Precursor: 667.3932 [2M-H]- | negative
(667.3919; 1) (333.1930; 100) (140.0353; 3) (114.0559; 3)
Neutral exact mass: 334.2005. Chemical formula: C17H26N4O3. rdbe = 7. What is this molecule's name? (1r,3r)-3-{[(1-cyclopentyl-5-propyl-1H-pyrazol-4-yl)carbamoyl]amino}cyclobutane-1-carboxylic acid. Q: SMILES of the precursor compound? CCCc1c(NC(=O)NC2CC(C(=O)O)C2)cnn1C1CCCC1. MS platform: Bruker timsTOF Pro 2. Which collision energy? 20/40/60 eV combined. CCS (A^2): 261.0.
